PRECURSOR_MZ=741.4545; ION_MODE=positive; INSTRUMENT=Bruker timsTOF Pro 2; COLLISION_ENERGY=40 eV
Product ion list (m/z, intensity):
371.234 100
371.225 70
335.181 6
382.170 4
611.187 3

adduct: [2M+H]+
formula: C18H26N8O
